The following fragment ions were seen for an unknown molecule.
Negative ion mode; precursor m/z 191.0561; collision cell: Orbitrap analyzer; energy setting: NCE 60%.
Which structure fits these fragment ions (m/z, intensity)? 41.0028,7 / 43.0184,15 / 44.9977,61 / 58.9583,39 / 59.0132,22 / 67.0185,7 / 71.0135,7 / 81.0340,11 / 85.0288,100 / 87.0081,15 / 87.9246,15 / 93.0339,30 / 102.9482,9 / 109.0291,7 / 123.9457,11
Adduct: [M-H]-
Neutral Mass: 192.0634
Precursor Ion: C7H11O6-
Fragments: 93.0339 C6H5O-, 87.0081 C3H3O3-, 85.0288 C4H5O2-, 59.0132 C2H3O2-, 44.9977 CHO2-
Diagnostic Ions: 59.0132 = acetate or sugar cross-ring ion
Formula: C7H12O6
Rdbe: 2
Class: Organic oxygen compounds > Organooxygen compounds > Alcohols and polyols
Groups: carboxylic acid; alcohol
Smiles: O=C(O)C1(O)CC(O)C(O)C(O)C1
Name: quinic acid
Reported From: Vicia faba, Vaccinium macrocarpon, among others
